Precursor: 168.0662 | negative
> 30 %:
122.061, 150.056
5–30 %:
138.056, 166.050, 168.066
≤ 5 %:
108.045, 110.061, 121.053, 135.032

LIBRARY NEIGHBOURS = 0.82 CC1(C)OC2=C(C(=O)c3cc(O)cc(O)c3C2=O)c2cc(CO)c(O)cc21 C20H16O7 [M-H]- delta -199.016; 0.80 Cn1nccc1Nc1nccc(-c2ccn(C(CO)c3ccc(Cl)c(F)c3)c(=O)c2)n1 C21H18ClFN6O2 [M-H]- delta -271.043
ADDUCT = [M-H]-
FORMULA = C8H11NO3
FRAGMENTS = 150.056 C8H8NO2-; 138.056 C7H8NO2-; 122.061 C7H8NO-; 121.053 C7H7NO-; 108.045 C6H6NO-
NEUTRAL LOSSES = H2O (water) to 150.056, CH2O (formaldehyde) to 138.056
RDBE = 4
CLASS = Organoheterocyclic compounds > Pyridines and derivatives > Pyridoxines
NP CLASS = Alkaloids; Nicotinic acid alkaloids
NAME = pyridoxine
SMILES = Cc1ncc(CO)c(CO)c1O
INSTRUMENT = Orbitrap ID-X
COLLISION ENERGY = 20% (normalized)
